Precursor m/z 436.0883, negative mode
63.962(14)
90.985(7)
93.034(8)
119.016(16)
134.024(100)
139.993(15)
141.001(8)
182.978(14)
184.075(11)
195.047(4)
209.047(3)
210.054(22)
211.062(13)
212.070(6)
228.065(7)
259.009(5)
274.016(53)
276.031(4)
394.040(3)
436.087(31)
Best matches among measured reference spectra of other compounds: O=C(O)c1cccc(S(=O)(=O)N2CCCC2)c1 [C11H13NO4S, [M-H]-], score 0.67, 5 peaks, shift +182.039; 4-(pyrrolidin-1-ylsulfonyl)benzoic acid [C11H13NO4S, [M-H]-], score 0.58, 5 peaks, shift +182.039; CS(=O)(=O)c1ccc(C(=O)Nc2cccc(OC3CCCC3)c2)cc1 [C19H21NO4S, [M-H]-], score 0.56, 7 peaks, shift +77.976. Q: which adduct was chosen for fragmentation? [M-H]-. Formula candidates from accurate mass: C14H24N5O5PS2 (-0.2 ppm), C20H23NO6S2 (-2.5 ppm), C11H23ClF2N7O3PS (-4.9 ppm); 130 CHNOPSFCl formulas within 5 ppm. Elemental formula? C20H23NO6S2. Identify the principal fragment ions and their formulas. 274.016 C13H8NO4S-; 134.024 C7H4NO2-; 119.016 C4H7O2S-. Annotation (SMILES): O(c1ccccc1NC(=O)c1ccc(S(=O)(=O)C2CCS(=O)(=O)C2)cc1)C(C)C. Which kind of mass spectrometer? Orbitrap ID-X. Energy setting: NCE 20/45/60 merged.
